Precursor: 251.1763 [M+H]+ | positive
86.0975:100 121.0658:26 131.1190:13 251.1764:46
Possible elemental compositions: C7H22N8S (+0.8 ppm), C14H22N2O2 (+3.6 ppm), C9H23ClN6 (+7.0 ppm), C7H19FN8O (+9.7 ppm), C11H26N2O2S (-9.9 ppm); 8 CHNOPSFCl formulas within 10 ppm. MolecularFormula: C14H22N2O2. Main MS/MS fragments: 131.1190 C6H15N2O+, 121.0658 C8H9O+, 86.0975 C5H12N+. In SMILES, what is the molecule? CCN(CC)CC(=O)NC(C)c1cccc(O)c1. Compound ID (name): 2-(diethylamino)-N-[1-(3-hydroxyphenyl)ethyl]acetamide. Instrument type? Bruker timsTOF Pro 2. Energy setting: 20 eV.
